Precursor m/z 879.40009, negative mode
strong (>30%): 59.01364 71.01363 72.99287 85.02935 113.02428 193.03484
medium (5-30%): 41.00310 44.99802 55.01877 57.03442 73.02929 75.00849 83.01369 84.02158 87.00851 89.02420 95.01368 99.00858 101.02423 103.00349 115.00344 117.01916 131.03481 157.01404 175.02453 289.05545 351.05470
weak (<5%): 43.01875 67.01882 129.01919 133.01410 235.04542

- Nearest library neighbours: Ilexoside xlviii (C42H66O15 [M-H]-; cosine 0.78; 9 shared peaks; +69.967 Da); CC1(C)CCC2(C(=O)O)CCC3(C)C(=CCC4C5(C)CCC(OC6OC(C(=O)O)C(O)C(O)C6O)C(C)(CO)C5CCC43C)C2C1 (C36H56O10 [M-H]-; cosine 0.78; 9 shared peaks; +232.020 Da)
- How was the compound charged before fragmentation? [M-H]-
- What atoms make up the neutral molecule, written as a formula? C44H64O18
- Report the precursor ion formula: C44H63O18-
- Identify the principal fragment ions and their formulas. 193.03484 C6H9O7-; 113.02428 C5H5O3-; 85.02935 C4H5O2-; 75.00849 C2H3O3-; 72.99287 C2HO3-; 71.01363 C3H3O2-; 59.01364 C2H3O2-; 57.03442 C3H5O-
- Which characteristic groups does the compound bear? carboxylic acid, ester, ketone, alcohol, glycoside
- Title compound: 22-Acetoxyglycyrrhizin
- Annotation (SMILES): CC(=O)OC1CC(C)(C(=O)O)CC2C3=CC(=O)C4C5(C)CCC(OC6OC(C(=O)O)C(O)C(O)C6OC6OC(C(=O)O)C(O)C(O)C6O)C(C)(C)C5CCC4(C)C3(C)CCC12C
- Natural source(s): Glycyrrhiza inflata, Glycyrrhiza uralensis, Glycyrrhiza glabra
- Which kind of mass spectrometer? Orbitrap ID-X, MSn scans merged into one pseudo-MS2
- CE: merged NCE 20/40/45/60
